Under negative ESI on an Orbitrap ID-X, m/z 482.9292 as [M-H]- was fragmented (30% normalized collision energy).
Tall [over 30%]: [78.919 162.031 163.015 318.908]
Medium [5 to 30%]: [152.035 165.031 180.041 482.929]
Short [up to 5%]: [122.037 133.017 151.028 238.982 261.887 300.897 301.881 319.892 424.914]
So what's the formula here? C16H14Br2N4O4
Can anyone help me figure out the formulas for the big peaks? 318.908 C9H9Br2N2O-; 180.041 C7H6N3O3-; 163.015 C7H3N2O3-; 162.031 C7H4N3O2-; 78.919 Br-
Key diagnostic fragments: 78.919 = bromide
Compound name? L67
Candidate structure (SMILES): Cc1c(Br)cc(NCC(=O)NN=Cc2cc([N+](=O)[O-])ccc2O)cc1Br
